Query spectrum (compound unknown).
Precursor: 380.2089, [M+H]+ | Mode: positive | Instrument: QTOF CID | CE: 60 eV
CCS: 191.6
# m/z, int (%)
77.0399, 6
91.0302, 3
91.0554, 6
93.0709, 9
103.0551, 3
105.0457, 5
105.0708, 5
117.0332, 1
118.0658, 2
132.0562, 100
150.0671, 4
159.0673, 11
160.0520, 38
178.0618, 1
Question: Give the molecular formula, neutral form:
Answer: C21H25N5O2
Question: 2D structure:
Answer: Cn1cnc2c(C(=O)NCc3ccccc3CN3CCCC3CO)ccnc21
